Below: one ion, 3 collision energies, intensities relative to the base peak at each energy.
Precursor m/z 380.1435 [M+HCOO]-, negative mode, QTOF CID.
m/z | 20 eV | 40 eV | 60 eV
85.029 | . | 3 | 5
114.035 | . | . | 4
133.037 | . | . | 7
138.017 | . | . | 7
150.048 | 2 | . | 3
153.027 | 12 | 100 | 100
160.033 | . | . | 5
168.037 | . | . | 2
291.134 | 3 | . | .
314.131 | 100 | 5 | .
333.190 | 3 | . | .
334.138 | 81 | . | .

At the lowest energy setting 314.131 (C17H17FN3O2-) is the base peak; at the highest, 153.027 (C7H3F2N2-) is.
Formula	C17H19F2N3O2
Smiles	N#Cc1cc(F)c(N2CCC(C3OCCC3C(N)=O)CC2)c(F)c1
